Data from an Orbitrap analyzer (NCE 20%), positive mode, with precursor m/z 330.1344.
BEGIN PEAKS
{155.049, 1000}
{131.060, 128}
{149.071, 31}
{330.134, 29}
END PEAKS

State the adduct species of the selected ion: [M+H]+
Candidate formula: C19H15N5O
Annotate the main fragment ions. 155.049 C11H7O+
Rings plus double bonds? 15
Propose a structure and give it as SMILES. O=C(NCc1cn(-c2cccnc2)nn1)c1cccc2ccccc12
